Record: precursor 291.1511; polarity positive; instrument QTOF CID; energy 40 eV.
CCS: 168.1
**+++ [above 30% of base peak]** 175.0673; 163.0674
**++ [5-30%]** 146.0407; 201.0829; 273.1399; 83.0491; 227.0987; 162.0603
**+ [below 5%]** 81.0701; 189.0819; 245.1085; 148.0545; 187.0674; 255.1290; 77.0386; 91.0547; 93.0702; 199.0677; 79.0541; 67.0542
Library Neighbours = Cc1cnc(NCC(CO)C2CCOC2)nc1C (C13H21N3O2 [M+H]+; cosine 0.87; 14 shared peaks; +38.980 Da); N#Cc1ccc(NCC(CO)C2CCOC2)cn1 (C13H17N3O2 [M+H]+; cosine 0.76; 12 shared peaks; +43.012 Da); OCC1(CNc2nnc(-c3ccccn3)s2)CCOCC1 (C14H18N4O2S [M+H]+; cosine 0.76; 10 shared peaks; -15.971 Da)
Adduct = [M+H]+
Neutral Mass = 290.1431
Formula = C16H19FN2O2
Fragments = 273.1399 C16H18FN2O+, 201.0829 C12H10FN2+, 175.0673 C10H8FN2+, 163.0674 C9H8FN2+, 146.0407 C9H5FN+
Smiles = OC(CNc1ccc2ccc(F)cc2n1)C1CCOCC1
